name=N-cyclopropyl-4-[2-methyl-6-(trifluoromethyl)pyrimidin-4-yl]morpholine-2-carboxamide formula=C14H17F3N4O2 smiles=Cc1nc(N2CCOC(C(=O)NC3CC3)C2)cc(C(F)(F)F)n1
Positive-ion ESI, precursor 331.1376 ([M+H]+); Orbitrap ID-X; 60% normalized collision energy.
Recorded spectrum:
204.0742; 1000 (C8H9F3N3+)
190.0584; 884 (C7H7F3N3+)
246.0848; 872 (C10H11F3N3O+)
218.0898; 550 (C9H11F3N3+)
177.0632; 340
163.0474; 340 (C6H6F3N2+)
86.0596; 212 (C4H8NO+)
137.0318; 211
202.0584; 201 (C8H7F3N3+)
161.0318; 196 (C6H4F3N2+)
143.0412; 158 (C6H5F2N2+)
191.0661; 157
